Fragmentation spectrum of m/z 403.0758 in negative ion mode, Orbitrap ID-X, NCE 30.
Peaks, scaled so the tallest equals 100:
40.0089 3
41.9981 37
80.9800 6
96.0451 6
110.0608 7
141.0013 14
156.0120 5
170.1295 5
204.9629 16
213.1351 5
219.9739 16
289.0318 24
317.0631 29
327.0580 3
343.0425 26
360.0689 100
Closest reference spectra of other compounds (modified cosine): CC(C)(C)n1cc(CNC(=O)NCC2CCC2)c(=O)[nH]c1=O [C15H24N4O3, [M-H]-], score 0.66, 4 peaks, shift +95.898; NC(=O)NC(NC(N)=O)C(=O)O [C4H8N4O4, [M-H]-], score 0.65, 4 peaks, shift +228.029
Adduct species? [M-H]-
Candidate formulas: C9H19Cl2FN10OS (+1.4 ppm), C14H20N4O6S2 (+1.6 ppm), C16H19Cl2FN4O3 (+3.1 ppm); 121 CHNOPSFCl formulas within 5 ppm
Neutral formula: C14H20N4O6S2
What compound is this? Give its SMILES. COC(=O)c1csc(S(=O)(=O)N2CCN(C(C)C(=O)NC(N)=O)CC2)c1
